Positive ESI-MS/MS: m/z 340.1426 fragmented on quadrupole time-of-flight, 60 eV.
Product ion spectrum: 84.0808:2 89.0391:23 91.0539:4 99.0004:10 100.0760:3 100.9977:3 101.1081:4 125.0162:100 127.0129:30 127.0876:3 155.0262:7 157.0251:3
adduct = [M+H]+
formula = C16H22ClN3O3
groups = amide, methoxy, urea, benzene ring, aryl chloride
smiles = COc1cc(Cl)ccc1CNC(=O)N1CCCN(C(C)=O)CC1
